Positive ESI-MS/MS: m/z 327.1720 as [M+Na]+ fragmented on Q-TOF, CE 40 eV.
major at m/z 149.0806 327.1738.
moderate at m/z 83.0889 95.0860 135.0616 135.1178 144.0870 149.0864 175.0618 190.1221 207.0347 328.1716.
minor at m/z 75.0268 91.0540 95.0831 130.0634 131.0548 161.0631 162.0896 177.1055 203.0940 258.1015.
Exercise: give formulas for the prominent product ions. 149.0806 C7H12NNaO+; 135.1178 C10H15+; 95.0860 C7H11+. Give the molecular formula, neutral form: C14H28N2O3S. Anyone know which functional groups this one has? amide, sulfonamide. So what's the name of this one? N-cyclopentyl-N-(3-methylbutyl)-2-(N-methylmethanesulfonamido)acetamide. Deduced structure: CS(=O)(=O)N(C)CC(=O)N(CCC(C)C)C1CCCC1.
